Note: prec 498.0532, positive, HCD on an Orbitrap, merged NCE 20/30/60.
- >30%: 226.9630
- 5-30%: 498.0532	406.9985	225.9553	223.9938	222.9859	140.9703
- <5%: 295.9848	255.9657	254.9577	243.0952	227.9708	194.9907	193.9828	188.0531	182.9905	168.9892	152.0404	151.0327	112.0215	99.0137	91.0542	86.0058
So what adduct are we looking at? [M]+. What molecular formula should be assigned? C24H21ClN3OS3+. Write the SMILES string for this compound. CCn1c(=Cc2scc[n+]2Cc2ccccc2)sc(=C2Sc3cc(Cl)ccc3N2C)c1=O.
